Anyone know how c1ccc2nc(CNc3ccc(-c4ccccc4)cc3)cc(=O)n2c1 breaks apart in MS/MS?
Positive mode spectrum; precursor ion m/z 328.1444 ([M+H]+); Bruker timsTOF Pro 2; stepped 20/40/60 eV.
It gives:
strong (>30%): 169.0890 [C12H11N+] 328.1457 [C21H18N3O+] 159.0557 [C9H7N2O+] 131.0608 [C8H7N2+]
medium (5-30%): 168.0812 [C12H10N+] 234.0920 206.0967 141.0703
